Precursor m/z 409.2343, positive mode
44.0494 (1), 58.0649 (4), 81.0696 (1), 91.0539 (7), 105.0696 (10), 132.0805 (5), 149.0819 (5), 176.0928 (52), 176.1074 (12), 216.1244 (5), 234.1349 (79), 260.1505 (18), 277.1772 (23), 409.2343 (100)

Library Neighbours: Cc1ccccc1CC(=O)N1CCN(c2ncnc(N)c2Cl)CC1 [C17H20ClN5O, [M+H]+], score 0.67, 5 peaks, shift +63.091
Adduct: [M+H]+
Formula: C22H28N6O2
Groups: amide, benzene ring, morpholine, pyrazole, pyrimidine
Smiles: CC1CN(c2ncnc3c2cnn3CCNC(=O)CCc2ccccc2)CC(C)O1
Instrument: Orbitrap ID-X
Collision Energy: stepped or merged NCE 20/45/60
